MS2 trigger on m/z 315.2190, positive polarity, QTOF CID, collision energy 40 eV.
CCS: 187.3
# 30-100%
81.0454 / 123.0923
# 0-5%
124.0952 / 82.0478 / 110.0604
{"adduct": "[M+H]+", "formula": "C18H26N4O", "fragments": "123.0923 C7H11N2+; 81.0454 C4H5N2+", "groups": "tertiary amine; pyridine; piperidine; pyrazole", "smiles": "CC(C)n1cc(CN2CCC(Oc3cccc(C)n3)CC2)cn1", "name": "2-methyl-6-[(1-{[1-(propan-2-yl)-1H-pyrazol-4-yl]methyl}piperidin-4-yl)oxy]pyridine"}
